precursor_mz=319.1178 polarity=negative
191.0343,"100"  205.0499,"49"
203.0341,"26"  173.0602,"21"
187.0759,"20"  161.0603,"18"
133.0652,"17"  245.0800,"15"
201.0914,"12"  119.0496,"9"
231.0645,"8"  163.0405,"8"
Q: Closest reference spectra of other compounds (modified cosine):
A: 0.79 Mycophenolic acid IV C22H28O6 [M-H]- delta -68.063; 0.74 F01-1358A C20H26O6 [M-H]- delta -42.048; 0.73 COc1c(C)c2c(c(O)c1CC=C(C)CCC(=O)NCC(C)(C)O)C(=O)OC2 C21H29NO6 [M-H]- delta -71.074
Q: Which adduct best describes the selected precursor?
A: [M-H]-
Q: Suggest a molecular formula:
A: C17H20O6
Q: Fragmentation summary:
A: 205.0499 C11H9O4-, 191.0343 C10H7O4-, 173.0602 C11H9O2-
Q: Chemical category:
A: Isobenzofuranones
Q: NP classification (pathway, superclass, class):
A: Polyketides / Cyclic polyketides
Q: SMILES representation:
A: O=C1OCc2c(C)c(OC)c(CC=C(C)CCC(=O)O)c(O)c21
Q: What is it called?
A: mycophenolic acid
Q: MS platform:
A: Orbitrap ID-X
Q: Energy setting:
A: 60% (normalized)
